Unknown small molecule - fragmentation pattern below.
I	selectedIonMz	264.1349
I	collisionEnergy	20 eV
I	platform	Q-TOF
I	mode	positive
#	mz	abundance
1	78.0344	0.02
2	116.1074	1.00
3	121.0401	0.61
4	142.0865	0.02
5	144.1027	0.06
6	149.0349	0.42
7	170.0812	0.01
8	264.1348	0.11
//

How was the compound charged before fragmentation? [M+H]+. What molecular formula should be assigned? C13H17N3O3. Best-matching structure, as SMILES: CC1(C)CN(C(=O)C(=O)Nc2ccccn2)CCO1.
